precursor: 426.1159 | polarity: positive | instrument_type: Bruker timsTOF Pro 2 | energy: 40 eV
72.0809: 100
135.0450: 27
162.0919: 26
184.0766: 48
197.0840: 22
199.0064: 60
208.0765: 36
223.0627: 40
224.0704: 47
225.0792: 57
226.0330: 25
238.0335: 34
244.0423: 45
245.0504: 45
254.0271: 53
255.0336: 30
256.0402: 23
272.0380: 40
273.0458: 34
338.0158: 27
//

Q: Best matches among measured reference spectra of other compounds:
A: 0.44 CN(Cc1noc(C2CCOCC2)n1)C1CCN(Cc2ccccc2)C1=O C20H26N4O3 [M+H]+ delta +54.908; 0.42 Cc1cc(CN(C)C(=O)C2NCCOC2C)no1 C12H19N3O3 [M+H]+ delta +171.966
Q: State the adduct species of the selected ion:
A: [M+H]+
Q: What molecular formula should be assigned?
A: C18H23N3O5S2
Q: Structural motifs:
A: amide, sulfonamide, benzene ring
Q: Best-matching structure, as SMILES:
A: CCN(CC)S(=O)(=O)c1cc(C(=O)Nc2cccc(S(N)(=O)=O)c2)ccc1C
Q: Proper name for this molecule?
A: 3-(diethylsulfamoyl)-4-methyl-N-(3-sulfamoylphenyl)benzamide
